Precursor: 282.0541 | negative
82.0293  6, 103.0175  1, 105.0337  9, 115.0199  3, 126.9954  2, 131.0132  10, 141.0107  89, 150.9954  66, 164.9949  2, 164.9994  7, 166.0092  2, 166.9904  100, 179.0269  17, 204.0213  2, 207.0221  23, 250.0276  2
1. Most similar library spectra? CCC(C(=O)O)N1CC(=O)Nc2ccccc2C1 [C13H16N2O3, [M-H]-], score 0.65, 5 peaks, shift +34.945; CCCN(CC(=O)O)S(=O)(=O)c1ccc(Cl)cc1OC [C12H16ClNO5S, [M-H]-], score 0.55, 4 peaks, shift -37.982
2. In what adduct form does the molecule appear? [M-H]-
3. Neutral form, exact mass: 283.0611
4. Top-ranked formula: C13H14ClNO4
5. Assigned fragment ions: 207.0221 C11H8ClO2-; 166.9904 C8H4ClO2-; 164.9994 C8H4ClNO-; 150.9954 C8H4ClO-; 141.0107 C7H6ClO-; 131.0132 C8H3O2-; 105.0337 C7H5O-; 82.0293 C4H4NO-
6. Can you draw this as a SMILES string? COC(=O)C1(NC(=O)Cc2cc(Cl)ccc2O)CC1
7. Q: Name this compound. methyl 1-[2-(5-chloro-2-hydroxyphenyl)acetamido]cyclopropane-1-carboxylate
8. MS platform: Bruker timsTOF Pro 2
9. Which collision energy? 40 eV
10. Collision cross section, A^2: 232.0
